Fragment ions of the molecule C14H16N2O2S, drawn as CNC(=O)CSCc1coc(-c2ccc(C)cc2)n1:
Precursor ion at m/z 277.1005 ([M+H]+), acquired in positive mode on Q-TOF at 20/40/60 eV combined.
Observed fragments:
large (> 30 %): 117.0703, 172.0761, 115.0547, 91.0546. medium (5–30 %): 144.0812, 277.1007, 218.0640, 160.0431. small (≤ 5 %): 246.0584, 143.0729.
